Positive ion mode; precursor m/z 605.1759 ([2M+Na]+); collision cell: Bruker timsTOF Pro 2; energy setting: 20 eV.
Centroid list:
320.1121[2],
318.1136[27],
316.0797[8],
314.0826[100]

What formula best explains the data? C15H17NO3S. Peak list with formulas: 314.0826 C15H17NNaO3S+.
